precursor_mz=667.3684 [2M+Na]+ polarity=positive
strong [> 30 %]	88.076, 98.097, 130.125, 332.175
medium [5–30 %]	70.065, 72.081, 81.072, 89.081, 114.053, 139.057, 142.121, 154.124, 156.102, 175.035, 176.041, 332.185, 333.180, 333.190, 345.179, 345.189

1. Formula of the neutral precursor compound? C17H26N2O4
2. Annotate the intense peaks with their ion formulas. 345.179 C17H26N2NaO4+, 154.124 C9H16NO+, 98.097 C6H12N+, 88.076 C4H10NO+, 72.081 C4H10N+
3. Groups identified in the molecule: phenol; methoxy; urea; benzene ring
4. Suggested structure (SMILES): COc1cc(CCNC(=O)N2CCC(C)OC(C)C2)ccc1O
5. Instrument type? Bruker timsTOF Pro 2
6. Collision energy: 60 eV
7. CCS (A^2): 243.6
